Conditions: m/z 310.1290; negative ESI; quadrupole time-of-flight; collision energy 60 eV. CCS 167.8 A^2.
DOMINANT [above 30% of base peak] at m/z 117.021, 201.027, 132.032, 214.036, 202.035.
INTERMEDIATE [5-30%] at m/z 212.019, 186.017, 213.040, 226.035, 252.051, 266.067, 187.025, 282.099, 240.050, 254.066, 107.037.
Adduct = [M-H]-
Neutral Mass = 311.1358
Precursor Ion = C14H15F3N5-
Fragments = 214.036 C7H3F3N5-, 132.032 C5H2N5-, 117.021 C5HN4-
Formula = C14H16F3N5
Rdbe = 8
Groups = aniline nitrogen, pyrrolidine, imidazole, pyrimidine, trifluoromethyl
Smiles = FC(F)(F)c1nc(N2CCCC2C2CCC2)c2nc[nH]c2n1
Name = 6-(2-cyclobutylpyrrolidin-1-yl)-2-(trifluoromethyl)-9H-purine
